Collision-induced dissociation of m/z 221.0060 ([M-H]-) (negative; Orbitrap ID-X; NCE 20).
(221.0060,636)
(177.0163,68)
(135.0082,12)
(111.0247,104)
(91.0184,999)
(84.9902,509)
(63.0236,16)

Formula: C8H5F3O4
Fragments: 177.0163 C7H4F3O2-, 91.0184 C6H3O-, 84.9902 CF3O-
Name: 3-hydroxy-5-(trifluoromethoxy)benzoic acid
Smiles: O=C(O)c1cc(O)cc(OC(F)(F)F)c1
